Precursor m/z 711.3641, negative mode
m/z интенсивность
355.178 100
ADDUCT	[2M-H]-
FORMULA	C19H24N4O3
FRAGMENTS	355.178 C19H23N4O3-
INSTRUMENT	Bruker timsTOF Pro 2
COLLISION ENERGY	20/40/60 eV combined
CCS	257.5
